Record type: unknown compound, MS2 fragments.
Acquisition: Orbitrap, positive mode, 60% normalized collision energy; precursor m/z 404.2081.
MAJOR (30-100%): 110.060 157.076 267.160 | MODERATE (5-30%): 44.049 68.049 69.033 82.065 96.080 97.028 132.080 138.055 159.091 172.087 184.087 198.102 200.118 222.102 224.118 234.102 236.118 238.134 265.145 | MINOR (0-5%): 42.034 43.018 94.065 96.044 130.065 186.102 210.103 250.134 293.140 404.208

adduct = [M+H]+
formula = C23H25N5O2
smiles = Cc1noc(C)c1CC(=O)N1CC2CN(c3ccc(-c4ccccc4)nn3)CC2C1
